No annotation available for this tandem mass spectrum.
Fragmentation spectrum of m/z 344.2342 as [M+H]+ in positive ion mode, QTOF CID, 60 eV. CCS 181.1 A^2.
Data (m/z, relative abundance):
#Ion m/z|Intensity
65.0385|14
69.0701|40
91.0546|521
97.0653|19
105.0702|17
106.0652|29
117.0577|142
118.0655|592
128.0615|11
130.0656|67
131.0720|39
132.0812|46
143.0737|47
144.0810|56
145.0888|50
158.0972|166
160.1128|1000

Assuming [M+H]+, subtracting the adduct gives 344.2342 - 1.0073 = 343.2269 Da for the neutral.
20 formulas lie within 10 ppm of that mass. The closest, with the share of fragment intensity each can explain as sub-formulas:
C13H29N9S +0.8 ppm, 86%
C20H29N3O2 +2.8 ppm, 98%
C13H26FN9O +7.3 ppm, 88%
C15H27F2N7 -7.8 ppm, 90%
C25H29N -9.0 ppm, 98%
In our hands C20H29N3O2 and C25H29N covered the product ions equally; we went with C20H29N3O2 (+2.8 ppm, RDBE 8).
Observed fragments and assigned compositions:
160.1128 C11H14N+, loss of C9H16N2O2
158.0972 C11H12N+, loss of C9H18N2O2
118.0655 C8H8N+, loss of C12H22N2O2
117.0577 C8H7N+, loss of C12H23N2O2
91.0546 C7H7+, loss of C13H23N3O2; benzyl/tropylium
The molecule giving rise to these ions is CN(Cc1ccccc1N1CCCC1)C(=O)CNC(=O)C1CCCC1 (C20H29N3O2).
